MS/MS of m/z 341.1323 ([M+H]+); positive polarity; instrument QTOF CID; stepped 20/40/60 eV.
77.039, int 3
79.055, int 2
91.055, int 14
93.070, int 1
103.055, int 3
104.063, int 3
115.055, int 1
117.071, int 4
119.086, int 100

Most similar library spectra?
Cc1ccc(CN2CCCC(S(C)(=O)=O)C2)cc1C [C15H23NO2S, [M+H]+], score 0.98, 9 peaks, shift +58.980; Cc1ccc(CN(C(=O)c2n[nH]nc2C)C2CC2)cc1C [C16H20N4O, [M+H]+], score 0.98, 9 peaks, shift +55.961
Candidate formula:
C19H20N2O2S
Annotated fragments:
119.086 C9H11+, 117.071 C9H9+, 91.055 C7H7+
From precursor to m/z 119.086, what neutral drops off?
C10H10N2O2S
Any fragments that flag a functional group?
91.055 = benzyl/tropylium; 77.039 = phenyl
Which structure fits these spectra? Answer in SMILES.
COc1ccc(Cc2nnc(SCc3cc(C)ccc3C)o2)cc1
